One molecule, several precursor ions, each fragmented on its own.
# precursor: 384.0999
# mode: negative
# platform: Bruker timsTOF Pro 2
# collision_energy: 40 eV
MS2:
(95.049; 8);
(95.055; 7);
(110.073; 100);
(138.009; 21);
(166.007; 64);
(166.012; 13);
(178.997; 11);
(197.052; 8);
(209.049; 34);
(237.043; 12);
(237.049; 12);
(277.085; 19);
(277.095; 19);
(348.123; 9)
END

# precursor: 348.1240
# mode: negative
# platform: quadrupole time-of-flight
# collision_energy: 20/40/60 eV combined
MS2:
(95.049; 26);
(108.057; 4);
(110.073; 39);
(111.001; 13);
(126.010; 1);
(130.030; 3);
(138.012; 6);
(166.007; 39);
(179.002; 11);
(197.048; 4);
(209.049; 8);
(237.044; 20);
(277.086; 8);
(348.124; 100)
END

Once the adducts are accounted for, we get 349.1305 from 384.0999 as [M+Cl]-, 349.1313 from 348.1240 as [M-H]-.
Formula	C16H20ClN5O2
Fragments	from the [M+Cl]- precursor, 348.123 C16H19ClN5O2-; 277.085 C13H14ClN4O-; 209.049 C10H10ClN2O-; 166.007 C8H5ClNO-; 110.073 C5H8N3-
Smiles	CCNC(=O)c1cc(Cl)ccc1NCC(=O)Nc1cc(C)nn1C
